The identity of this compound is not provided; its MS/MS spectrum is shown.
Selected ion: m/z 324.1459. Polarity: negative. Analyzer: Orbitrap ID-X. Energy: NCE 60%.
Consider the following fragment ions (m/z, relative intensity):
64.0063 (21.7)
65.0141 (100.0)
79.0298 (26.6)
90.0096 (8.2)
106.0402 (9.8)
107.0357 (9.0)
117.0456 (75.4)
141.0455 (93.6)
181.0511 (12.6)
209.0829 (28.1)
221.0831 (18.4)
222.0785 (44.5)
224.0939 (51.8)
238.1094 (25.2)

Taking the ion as [M-H]-, the neutral mass is 324.1459 + 1.0073 = 325.1532 Da.
Within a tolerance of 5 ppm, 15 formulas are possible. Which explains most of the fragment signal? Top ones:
C9H23N7O4S -0.1 ppm, 63%
C12H20ClN9 +0.5 ppm, 82%
C17H19N5O2 -2.1 ppm, 100%
C9H21ClFN9O -3.0 ppm, 37%
C10H24FN7S2 +4.0 ppm, 60%
Fragment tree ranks C17H19N5O2 first (-2.1 ppm, RDBE 11).
Breaking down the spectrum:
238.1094 C13H12N5-, loss of C4H6O2
224.0939 C12H10N5-, loss of C5H8O2
222.0785 C12H8N5-, loss of C5H10O2
221.0831 C13H9N4-, loss of C4H9NO2
209.0829 C12H9N4-, loss of C5H9NO2
Matched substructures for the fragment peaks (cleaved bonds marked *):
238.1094 *CNc1nc(C)nc2c1cnn2-c1ccccc1
224.0939 *Nc1nc(C)nc2c1cnn2-c1ccccc1
222.0785 *Nc1nc(C)nc2c1cnn2-c1ccccc1
209.0829 *c1nc(C)nc2c1cnn2-c1ccccc1
Result: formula C17H19N5O2, SMILES Cc1nc(NCC2(O)CCOC2)c2cnn(-c3ccccc3)c2n1
